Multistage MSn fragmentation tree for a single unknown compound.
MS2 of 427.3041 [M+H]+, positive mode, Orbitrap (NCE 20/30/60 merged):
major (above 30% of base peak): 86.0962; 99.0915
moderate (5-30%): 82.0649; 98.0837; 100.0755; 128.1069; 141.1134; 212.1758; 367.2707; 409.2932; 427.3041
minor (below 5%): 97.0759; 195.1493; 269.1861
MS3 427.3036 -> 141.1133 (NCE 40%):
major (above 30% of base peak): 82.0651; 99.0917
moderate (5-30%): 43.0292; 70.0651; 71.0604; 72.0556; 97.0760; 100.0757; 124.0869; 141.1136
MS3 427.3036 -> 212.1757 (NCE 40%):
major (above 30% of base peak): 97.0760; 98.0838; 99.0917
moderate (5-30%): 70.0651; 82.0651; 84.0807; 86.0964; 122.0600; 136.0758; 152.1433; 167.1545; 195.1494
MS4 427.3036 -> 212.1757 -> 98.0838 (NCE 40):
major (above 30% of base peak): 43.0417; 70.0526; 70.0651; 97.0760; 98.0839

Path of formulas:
C20H39N6O4+ -(C14H26N2O4)-> C6H13N4+
C20H39N6O4+ -(C9H17N3O3)-> C11H22N3O+ -(C6H12NO)-> C5H10N2+
{"formula": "C20H38N6O4", "class": "Amino acids, peptides, and analogues", "np_class": "Amino acids and Peptides > Small peptides", "smiles": "C(CC(C)C)(NC(=O)C(CC(C)C)NC(C)=O)C(=O)NC(C=O)CCCN=C(N)N", "name": "Leupeptin"}
